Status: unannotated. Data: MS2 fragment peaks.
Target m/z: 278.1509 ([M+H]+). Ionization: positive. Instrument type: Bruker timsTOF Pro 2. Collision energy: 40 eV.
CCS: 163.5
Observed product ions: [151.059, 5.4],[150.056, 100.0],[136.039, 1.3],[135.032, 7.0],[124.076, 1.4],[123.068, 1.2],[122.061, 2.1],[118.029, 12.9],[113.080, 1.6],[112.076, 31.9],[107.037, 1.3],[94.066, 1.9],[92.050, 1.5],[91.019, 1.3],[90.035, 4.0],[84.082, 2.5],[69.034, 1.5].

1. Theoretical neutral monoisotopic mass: 277.1426
2. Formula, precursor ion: C14H20N3O3+
3. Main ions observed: 150.056 C8H8NO2+; 135.032 C7H5NO2+; 118.029 C7H4NO+; 112.076 C6H10NO+; 90.035 C6H4N+
4. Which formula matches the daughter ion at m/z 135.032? C7H5NO2+
5. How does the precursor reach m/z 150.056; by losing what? C6H12N2O
6. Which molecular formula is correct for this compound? C14H19N3O3
7. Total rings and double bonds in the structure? 7
8. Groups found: amide, lactam, methoxy, pyridine
9. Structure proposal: COc1ccc(CC(=O)NCCN2CCCC2=O)nc1
10. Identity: 2-(5-methoxypyridin-2-yl)-N-[2-(2-oxopyrrolidin-1-yl)ethyl]acetamide
